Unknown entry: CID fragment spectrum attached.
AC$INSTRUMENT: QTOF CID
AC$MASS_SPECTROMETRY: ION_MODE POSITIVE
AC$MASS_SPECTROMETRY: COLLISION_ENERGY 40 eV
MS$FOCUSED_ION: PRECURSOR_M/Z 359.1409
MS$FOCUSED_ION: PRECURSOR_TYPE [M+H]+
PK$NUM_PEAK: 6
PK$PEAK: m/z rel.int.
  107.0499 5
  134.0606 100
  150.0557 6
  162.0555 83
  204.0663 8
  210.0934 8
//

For [M+H]+ the neutral molecule weighs 359.1409 - 1.0073 = 358.1336.
Formula: C19H19FN2O4, +2.1 ppm, RDBE 11 (one of 92 candidates at 10 ppm).
Key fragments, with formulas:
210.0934 C11H13FNO2+, loss of C8H7NO2
162.0555 C9H8NO2+, loss of C10H12FNO2
Substructures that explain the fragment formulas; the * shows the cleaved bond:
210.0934 *CCC(=O)N(C)c1ccc(OC)c(F)c1
162.0555 *CN1C(=O)COc2ccccc21
Result: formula C19H19FN2O4, SMILES COc1ccc(N(C)C(=O)CCN2C(=O)COc3ccccc32)cc1F
